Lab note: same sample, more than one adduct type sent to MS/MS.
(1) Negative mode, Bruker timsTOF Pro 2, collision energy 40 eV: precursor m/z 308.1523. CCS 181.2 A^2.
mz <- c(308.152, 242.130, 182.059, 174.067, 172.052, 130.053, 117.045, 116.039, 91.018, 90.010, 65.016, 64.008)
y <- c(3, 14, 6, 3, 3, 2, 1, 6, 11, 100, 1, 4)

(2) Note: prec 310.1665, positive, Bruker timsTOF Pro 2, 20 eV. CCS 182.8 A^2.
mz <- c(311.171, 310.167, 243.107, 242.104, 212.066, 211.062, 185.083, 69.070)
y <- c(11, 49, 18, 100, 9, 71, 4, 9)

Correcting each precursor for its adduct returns 309.1596 from 308.1523 as [M-H]-, 309.1592 from 310.1665 as [M+H]+.
Q: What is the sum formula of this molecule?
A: C17H19N5O
Q: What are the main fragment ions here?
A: from the [M-H]- precursor, 91.018 C6H3O-, 90.010 C4N3-, 64.008 C3N2-
Q: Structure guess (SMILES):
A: CC(C1CC1)N(C)C(=O)c1ccc(-n2ncc(C#N)c2N)cc1
